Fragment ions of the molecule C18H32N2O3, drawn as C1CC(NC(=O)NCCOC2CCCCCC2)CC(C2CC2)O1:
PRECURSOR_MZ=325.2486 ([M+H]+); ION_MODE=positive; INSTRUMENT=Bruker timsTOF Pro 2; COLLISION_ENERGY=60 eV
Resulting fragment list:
#mass | Height
74.060 | 10
77.039 | 51
78.034 | 9
79.042 | 29
79.054 | 100
81.071 | 11
87.055 | 9
88.040 | 4
91.055 | 69
92.062 | 5
95.086 | 4
96.045 | 5
105.070 | 14
107.084 | 4
113.070 | 8
122.097 | 7
